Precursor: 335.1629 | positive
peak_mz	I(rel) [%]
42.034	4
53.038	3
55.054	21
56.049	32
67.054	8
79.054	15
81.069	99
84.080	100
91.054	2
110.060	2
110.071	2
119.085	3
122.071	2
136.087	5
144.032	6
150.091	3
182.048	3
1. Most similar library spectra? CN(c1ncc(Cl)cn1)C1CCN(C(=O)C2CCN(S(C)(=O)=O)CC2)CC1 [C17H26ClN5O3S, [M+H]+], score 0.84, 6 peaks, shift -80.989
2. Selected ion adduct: [M+H]+
3. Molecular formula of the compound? C17H23ClN4O
4. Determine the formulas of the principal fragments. 84.080 C5H10N+; 81.069 C6H9+; 56.049 C3H6N+
5. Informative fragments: 84.080 = tetrahydropyridinium (piperidine type)
6. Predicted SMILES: N1(C(=O)C2CC=CCC2)CCC(N(C)c2ncc(Cl)cn2)CC1
7. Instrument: Orbitrap ID-X
8. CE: 60% (normalized)
